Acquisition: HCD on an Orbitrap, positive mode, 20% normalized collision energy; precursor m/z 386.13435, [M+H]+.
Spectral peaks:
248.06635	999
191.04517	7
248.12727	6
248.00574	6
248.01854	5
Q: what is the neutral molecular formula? C19H19N3O6. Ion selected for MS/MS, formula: C19H20N3O6+. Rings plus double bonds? 12. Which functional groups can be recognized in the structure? lactone; methoxy; benzene ring; pyrimidine. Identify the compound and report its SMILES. COc1cccc(C2C3=C(COC3=O)Nc3c2c(=O)n(C)c(=O)n3C)c1OC.
